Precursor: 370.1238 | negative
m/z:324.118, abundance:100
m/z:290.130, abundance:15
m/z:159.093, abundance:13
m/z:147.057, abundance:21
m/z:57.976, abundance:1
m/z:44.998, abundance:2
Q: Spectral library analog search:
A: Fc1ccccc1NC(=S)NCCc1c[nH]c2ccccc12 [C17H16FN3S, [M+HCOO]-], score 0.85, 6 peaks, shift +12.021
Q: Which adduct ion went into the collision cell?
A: [M+HCOO]-
Q: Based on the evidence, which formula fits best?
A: C18H19N3OS
Q: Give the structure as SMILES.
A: COc1ccc(NC(=S)NCCc2c[nH]c3ccccc23)cc1
Q: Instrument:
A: Orbitrap ID-X
Q: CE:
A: NCE 15
